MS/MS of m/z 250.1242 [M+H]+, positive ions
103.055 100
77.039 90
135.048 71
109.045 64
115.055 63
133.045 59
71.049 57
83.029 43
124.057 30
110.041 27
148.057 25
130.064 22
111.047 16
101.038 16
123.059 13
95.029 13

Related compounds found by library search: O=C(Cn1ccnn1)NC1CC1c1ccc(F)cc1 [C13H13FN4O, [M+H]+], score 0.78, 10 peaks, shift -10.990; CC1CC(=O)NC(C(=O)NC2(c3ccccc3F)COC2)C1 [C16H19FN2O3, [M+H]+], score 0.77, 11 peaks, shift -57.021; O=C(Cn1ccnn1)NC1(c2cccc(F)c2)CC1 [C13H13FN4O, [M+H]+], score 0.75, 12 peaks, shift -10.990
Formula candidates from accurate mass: C14H16FNO2 (+1.7 ppm), C11H17F2NO3 (-2.9 ppm), C9H17ClFN5 (+5.1 ppm), C17H15NO (+6.3 ppm); 9 CHNOPSFCl formulas within 10 ppm
Formula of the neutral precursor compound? C14H16FNO2
Identify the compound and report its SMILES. O=C(Nc1ccc(C2CC2)c(F)c1)C1CCCO1
Which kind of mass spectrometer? Bruker timsTOF Pro 2
Energy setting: 60 eV
Collision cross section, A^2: 158.7
